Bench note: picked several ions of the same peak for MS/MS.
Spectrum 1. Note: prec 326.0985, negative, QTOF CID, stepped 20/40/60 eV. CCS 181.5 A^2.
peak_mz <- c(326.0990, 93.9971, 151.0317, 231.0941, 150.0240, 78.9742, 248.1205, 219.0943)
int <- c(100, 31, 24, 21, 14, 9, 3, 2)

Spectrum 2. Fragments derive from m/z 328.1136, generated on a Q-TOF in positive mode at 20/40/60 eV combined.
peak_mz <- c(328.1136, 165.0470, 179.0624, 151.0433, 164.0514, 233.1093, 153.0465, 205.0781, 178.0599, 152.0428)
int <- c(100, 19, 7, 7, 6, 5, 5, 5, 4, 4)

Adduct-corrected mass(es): 327.1058 from 326.0985 as [M-H]-, 327.1063 from 328.1136 as [M+H]+.
What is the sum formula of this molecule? C14H18FN3O3S. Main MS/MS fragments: from the [M+H]+ precursor, 233.1093 C13H14FN2O+; 205.0781 C11H10FN2O+; 179.0624 C9H8FN2O+; 164.0514 C9H7FNO+; 153.0465 C7H6FN2O+. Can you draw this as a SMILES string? CS(=O)(=O)NCC1CCN(c2nc3cc(F)ccc3o2)CC1.
